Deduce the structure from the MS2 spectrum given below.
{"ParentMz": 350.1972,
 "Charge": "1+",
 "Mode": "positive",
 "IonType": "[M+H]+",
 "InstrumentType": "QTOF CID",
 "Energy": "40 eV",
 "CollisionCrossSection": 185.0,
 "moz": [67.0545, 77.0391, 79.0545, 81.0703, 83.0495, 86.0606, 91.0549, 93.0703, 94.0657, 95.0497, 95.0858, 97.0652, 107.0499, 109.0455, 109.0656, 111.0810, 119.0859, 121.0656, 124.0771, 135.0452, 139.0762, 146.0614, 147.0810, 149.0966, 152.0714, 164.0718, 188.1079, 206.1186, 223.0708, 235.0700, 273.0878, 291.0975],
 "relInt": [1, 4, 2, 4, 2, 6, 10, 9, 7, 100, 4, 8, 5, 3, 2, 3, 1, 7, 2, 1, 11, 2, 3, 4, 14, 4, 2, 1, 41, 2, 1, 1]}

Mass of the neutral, [M+H]+ basis: 350.1972 - 1.0073 = 349.1899 Da
Within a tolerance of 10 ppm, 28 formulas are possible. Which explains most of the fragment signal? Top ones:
C19H27NO5 +2.9 ppm, 82%
C17H24FN5O2 -4.2 ppm, 83%
C18H28N3O2P -5.7 ppm, 82%
Tie-break: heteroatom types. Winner C19H27NO5 (+2.9 ppm, RDBE 7); runner-up C17H24FN5O2 needs more element kinds.
The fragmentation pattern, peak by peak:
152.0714 C8H10NO2+, loss of C11H18O3
139.0762 C8H11O2+, loss of C11H17NO3
121.0656 C8H9O+, loss of C11H19NO4
97.0652 C6H9O+, loss of C13H19NO4
95.0497 C6H7O+, loss of C13H21NO4
93.0703 C7H9+, loss of C12H19NO5
91.0549 C7H7+, loss of C12H21NO5; benzyl/tropylium
Parts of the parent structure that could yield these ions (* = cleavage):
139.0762 *CC(C(*)=O)C1CCOCC1
97.0652 *C(*)C1CCOCC1
What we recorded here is 2-(oxan-4-yl)-3-{2-[2-(propan-2-yl)phenoxy]acetamido}propanoic acid, with formula C19H27NO5 and SMILES CC(C)c1ccccc1OCC(=O)NCC(C(=O)O)C1CCOCC1.
